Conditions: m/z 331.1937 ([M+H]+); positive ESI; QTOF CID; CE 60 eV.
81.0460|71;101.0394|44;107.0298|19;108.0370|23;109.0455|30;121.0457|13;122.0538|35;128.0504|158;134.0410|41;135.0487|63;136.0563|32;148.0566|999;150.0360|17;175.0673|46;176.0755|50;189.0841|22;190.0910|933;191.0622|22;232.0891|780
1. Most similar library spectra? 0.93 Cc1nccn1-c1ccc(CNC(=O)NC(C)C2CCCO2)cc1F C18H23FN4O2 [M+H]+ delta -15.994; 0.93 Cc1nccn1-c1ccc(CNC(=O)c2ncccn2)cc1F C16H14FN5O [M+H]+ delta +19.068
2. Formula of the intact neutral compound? C18H23FN4O
3. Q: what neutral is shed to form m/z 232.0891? C6H13N
4. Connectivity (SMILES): Cc1nccn1-c1ccc(CNC(=O)N2CCCC(C)C2)cc1F
